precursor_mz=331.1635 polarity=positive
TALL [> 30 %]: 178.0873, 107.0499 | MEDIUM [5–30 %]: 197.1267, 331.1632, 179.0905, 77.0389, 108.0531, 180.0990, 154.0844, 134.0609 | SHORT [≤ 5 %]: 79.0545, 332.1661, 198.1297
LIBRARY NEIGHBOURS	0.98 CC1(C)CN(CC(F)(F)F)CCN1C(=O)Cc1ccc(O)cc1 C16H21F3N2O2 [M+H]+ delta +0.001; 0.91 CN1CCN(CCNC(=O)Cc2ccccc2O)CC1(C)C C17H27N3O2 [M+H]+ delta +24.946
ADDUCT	[M+H]+
NEUTRAL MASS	330.1555
CANDIDATE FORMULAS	C16H21F3N2O2 (+2.2 ppm), C11H24F2N4O3S (+7.6 ppm), C11H19F5N6 (-8.8 ppm); 44 CHNOPSFCl formulas within 10 ppm
FORMULA	C16H21F3N2O2
RDBE	6
GROUPS	amide; phenol; tertiary amine; benzene ring; piperazine; trifluoromethyl
SMILES	CC1(C)CN(CC(F)(F)F)CCN1C(=O)Cc1cccc(O)c1
INSTRUMENT	Bruker timsTOF Pro 2
COLLISION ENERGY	20/40/60 eV combined
CCS	176.0
